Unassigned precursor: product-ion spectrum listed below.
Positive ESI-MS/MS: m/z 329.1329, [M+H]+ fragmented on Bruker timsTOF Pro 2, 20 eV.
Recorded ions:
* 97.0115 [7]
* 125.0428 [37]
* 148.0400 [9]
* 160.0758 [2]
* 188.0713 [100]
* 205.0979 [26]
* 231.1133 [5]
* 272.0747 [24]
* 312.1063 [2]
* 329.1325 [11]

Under [M+H]+, neutral M equals 329.1329 - 1.0073 = 328.1256 Da.
Filtering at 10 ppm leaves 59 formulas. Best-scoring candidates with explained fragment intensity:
C13H23F3N2S2 +0.5 ppm, 99%
C11H20N8S2 +1.2 ppm, 100%
C10H22ClFN6OS +2.4 ppm, 99%
C18H20N2O2S +3.3 ppm, 100%
C13H21ClN6S +5.9 ppm, 100%
Explained-intensity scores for C18H20N2O2S and C11H20N8S2 are indistinguishable; the molecular formula is C18H20N2O2S (+3.3 ppm, RDBE 10).
MS2 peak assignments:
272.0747 C15H14NO2S+, loss of C3H7N
205.0979 C11H13N2O2+, loss of C7H8S
188.0713 C11H10NO2+, loss of C7H11NS
148.0400 C8H6NO2+, loss of C10H15NS
125.0428 C7H9S+, loss of C11H12N2O2
Observed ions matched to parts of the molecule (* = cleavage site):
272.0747 *C(=O)c1ccc(C(=O)NC(C)Cc2ccsc2)cc1
205.0979 *NC(=O)c1ccc(C(=O)NC2CC2)cc1
188.0713 *C(=O)c1ccc(C(=O)NC2CC2)cc1
125.0428 *C(C)Cc1ccsc1
It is N1-cyclopropyl-N4-[1-(thiophen-3-yl)propan-2-yl]benzene-1,4-dicarboxamide, C18H20N2O2S; SMILES string c1cc(C(=O)NC(C)Cc2ccsc2)ccc1C(=O)NC1CC1.
